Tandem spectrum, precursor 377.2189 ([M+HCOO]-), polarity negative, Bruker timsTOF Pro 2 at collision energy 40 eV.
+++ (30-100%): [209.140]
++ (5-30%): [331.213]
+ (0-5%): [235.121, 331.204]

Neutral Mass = 332.2212
Formula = C18H28N4O2
Fragments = 331.213 C18H27N4O2-, 235.121 C11H15N4O2-, 209.140 C10H17N4O-
Rdbe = 7
Smiles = Cn1c(CC2CCCCC2NC(=O)C=C2CCCCC2)n[nH]c1=O
